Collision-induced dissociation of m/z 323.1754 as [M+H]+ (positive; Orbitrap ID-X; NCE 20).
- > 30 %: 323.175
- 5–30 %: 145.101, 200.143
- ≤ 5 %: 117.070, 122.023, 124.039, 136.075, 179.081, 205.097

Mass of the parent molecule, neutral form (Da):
322.1681
Give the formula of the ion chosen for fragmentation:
C20H23N2O2+
Can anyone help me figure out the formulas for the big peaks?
200.143 C14H18N+; 145.101 C11H13+; 122.023 C6H4NO2+
The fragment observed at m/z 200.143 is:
C14H18N+
Proposed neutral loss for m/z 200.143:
C6H5NO2
Molecular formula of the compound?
C20H22N2O2
Unsaturation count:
11
Groups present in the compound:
amide, benzene ring, pyridine
Resolved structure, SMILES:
N(C(=O)c1cncc(O)c1)(C1CC1)C1CC(c2ccccc2C)C1
